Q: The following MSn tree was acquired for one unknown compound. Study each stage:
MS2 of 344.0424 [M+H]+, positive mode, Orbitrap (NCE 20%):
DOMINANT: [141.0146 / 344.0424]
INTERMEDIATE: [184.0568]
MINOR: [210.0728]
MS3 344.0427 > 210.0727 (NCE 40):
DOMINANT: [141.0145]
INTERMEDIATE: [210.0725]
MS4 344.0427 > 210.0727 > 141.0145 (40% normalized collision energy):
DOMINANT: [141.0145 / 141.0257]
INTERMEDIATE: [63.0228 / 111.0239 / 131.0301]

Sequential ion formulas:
C14H13ClF2N3OS+ -(C3H3ClN2S)-> C11H10F2NO+ -(C4H7N)-> C7H3F2O+
{"formula": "C14H12ClF2N3OS", "smiles": "c1(N2CCN(C(=O)c3c(F)cccc3F)CC2)ncc(Cl)s1"}
